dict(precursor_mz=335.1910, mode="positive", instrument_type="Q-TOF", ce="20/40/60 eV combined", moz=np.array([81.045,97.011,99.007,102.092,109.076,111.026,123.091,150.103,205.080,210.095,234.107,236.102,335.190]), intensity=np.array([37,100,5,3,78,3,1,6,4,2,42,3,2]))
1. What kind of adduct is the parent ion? [M+H]+
2. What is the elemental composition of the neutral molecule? C17H26N4OS
3. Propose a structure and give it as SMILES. CCn1cc(CNCC(c2cccs2)N2CCOC(C)C2)cn1
